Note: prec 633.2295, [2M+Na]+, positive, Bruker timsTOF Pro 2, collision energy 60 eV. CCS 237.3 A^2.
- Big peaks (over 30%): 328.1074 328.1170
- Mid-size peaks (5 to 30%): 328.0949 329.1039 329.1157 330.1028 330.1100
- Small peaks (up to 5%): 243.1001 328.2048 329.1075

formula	C15H19N3O2S
